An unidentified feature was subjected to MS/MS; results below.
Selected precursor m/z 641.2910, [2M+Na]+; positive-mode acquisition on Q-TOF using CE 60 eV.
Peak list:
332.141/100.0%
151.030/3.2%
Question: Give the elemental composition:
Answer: C15H23N3O2S
Question: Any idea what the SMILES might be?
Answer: CN(Cc1cscn1)C(=O)NC1CCOC2(CCCC2)C1
Question: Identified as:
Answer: 3-methyl-1-{6-oxaspiro[4.5]decan-9-yl}-3-[(1,3-thiazol-4-yl)methyl]urea
